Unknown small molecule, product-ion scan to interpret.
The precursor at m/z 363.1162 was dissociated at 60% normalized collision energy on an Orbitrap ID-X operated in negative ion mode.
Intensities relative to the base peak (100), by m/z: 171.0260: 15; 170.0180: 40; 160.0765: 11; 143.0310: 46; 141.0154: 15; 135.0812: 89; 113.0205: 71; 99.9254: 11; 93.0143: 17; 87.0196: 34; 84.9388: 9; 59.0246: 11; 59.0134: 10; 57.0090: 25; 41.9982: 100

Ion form [M-H]-; neutral M computed as 363.1162 + 1.0073 = 364.1235.
Accurate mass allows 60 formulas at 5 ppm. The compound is C18H18F2N2O4 (0.0 ppm, 10 rings plus double bonds).
Can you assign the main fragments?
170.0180 C8H4F2O2-, loss of C10H13N2O2
143.0310 C7H5F2O-, loss of C11H12N2O3
135.0812 C9H11O-, loss of C9H6F2N2O3
113.0205 C6H3F2-, loss of C12H14N2O4
41.9982 CNO-, loss of C17H17F2NO3; cyanate
Each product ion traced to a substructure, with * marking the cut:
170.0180 *C(=O)C(O)c1cc(F)cc(F)c1
143.0310 *C(O)c1cc(F)cc(F)c1
135.0812 *c1ccc(O)c(C)c1CC
113.0205 *c1cc(F)cc(F)c1
Final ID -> CCc1c(C(=O)NNC(=O)C(O)c2cc(F)cc(F)c2)ccc(O)c1C | C18H18F2N2O4
